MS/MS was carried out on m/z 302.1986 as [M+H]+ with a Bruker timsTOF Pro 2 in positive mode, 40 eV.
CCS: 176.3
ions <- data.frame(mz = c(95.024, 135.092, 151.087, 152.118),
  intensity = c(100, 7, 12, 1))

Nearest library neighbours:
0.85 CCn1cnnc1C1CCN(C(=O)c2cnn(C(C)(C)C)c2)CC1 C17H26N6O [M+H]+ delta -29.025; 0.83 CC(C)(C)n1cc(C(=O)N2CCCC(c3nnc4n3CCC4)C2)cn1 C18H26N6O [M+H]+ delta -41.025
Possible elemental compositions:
C16H23N5O (+3.5 ppm), C10H25F2N5O3 (-4.1 ppm), C16H31NS2 (+5.1 ppm), C11H23F4N5 (+7.9 ppm); 10 CHNOPSFCl formulas within 10 ppm
Q: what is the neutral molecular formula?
C16H23N5O
Composition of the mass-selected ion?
C16H24N5O+
Fragment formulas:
151.087 C8H11N2O+, 135.092 C8H11N2+, 95.024 C4H3N2O+
Compound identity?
4-[1-(1-tert-butyl-1H-pyrazole-4-carbonyl)pyrrolidin-2-yl]-1-methyl-1H-pyrazole
Structure, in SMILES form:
c1nn(C(C)(C)C)cc1C(=O)N1CCCC1c1cnn(C)c1
